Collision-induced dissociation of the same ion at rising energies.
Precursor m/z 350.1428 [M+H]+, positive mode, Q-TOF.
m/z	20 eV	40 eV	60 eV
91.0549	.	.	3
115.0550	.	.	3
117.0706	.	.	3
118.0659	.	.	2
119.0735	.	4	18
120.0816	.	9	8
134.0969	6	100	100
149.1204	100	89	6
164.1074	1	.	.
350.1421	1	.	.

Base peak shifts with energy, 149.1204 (C10H15N+) first, then 134.0969 (C9H12N+) at the top of the ramp.
FORMULA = C18H23NO4S
SMILES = O=S(=O)(Nc1c(CC)cccc1CC)c1cc(OC)ccc1OC
